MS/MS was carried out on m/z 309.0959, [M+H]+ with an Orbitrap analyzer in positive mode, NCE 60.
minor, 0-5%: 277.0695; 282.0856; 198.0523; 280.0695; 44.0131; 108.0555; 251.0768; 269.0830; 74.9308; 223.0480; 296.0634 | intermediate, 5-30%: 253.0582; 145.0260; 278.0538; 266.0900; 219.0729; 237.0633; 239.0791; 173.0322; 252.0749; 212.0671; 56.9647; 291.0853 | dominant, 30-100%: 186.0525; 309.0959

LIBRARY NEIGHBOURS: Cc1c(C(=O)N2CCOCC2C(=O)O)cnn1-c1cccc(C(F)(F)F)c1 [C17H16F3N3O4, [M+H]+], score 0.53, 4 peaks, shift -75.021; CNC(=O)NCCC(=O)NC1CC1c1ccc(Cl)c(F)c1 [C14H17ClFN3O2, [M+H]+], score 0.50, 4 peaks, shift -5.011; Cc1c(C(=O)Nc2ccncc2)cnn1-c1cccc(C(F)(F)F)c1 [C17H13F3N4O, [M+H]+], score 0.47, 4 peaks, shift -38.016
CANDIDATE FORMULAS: C14H11F3N4O (+0.4 ppm), C10H16F4O6 (+1.0 ppm), C11H20F4OS2 (-1.8 ppm), C14H19F3S2 (+1.9 ppm), C11H12F4N4O2 (-3.3 ppm); 28 CHNOPSFCl formulas within 5 ppm
FORMULA: C14H11F3N4O
PRECURSOR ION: C14H12F3N4O+
SMILES: Cc1n[nH]c(=O)c2nn(-c3cccc(C(F)(F)F)c3)c(C)c12
